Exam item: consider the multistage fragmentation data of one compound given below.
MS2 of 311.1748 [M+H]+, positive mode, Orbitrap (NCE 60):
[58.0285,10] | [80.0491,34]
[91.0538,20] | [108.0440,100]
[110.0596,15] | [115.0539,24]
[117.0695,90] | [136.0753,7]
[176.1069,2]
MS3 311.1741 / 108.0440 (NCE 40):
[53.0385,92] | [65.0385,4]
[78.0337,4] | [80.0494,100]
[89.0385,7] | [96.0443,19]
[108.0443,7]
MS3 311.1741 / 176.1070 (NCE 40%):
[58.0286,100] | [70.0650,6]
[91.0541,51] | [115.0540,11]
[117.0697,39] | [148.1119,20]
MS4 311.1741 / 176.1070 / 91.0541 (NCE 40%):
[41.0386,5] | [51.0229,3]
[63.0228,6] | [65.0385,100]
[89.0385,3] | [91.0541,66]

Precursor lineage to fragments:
C19H23N2O2+, minus C13H17NO gives C6H6NO+
C19H23N2O2+, minus C8H9NO gives C11H14NO+, minus C4H7NO gives C7H7+
Formula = C19H22N2O2
Smiles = CCOc1ncccc1CN(C)C(=O)C1(c2ccccc2)CC1
Name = N-[(2-ETHOXYPYRIDIN-3-YL)METHYL]-N-METHYL-1-PHENYLCYCLOPROPANE-1-CARBOXAMIDE
